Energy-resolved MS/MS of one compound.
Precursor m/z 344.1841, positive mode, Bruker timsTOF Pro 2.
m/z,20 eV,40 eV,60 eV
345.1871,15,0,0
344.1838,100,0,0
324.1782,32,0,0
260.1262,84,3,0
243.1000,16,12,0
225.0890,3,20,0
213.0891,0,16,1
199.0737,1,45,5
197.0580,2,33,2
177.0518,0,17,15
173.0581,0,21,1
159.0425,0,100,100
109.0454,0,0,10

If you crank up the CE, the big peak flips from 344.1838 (C18H25F3NO2+) to 159.0425 (C8H6F3+).
Ionization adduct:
[M+H]+
Note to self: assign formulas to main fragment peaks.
324.1782 C18H24F2NO2+, 260.1262 C13H17F3NO+, 243.1000 C13H14F3O+, 225.0890 C13H12F3+, 213.0891 C12H12F3+, 199.0737 C11H10F3+, 197.0580 C11H8F3+, 173.0581 C9H8F3+
Which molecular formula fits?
C18H24F3NO2
Structure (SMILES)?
CCC(C)C(=O)NCC1(c2cccc(C(F)(F)F)c2)CCOCC1
